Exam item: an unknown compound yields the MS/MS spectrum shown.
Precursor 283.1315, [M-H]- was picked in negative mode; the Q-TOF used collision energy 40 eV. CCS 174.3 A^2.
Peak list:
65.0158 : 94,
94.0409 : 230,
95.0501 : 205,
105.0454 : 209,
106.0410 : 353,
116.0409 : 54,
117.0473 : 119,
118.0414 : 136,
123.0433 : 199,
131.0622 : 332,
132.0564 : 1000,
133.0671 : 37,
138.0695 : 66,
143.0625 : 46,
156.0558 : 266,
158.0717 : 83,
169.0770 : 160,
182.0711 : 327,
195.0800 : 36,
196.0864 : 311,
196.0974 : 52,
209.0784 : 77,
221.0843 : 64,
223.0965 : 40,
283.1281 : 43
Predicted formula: C14H16N6O. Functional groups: methoxy, aniline nitrogen, nitrile, pyridine, pyrrolidine. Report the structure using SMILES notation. COC1CN(c2nccc(C)c2C#N)CC1c1c[nH]nn1. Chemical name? 2-[(3S,4S)-3-methoxy-4-(1H-1,2,3-triazol-4-yl)pyrrolidin-1-yl]-4-methylpyridine-3-carbonitrile.
